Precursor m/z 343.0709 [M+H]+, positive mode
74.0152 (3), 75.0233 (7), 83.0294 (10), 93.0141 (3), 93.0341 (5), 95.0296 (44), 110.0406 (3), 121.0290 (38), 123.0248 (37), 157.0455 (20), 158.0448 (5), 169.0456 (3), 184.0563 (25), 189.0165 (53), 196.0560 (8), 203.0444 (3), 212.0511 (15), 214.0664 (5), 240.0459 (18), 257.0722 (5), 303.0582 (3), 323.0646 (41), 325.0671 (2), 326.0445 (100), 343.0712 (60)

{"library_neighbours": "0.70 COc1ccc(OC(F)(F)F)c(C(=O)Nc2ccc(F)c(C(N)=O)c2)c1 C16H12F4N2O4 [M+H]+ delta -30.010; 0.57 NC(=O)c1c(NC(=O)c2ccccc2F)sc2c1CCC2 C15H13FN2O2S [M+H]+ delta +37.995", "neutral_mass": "342.0628", "formula": "C15H10F4N2O3", "smiles": "FC(F)(F)Oc1ccccc1C(=O)Nc1ccc(F)c(C(N)=O)c1", "instrument": "Bruker timsTOF Pro 2", "collision_energy": "20/40/60 eV combined", "ccs": "172.5"}
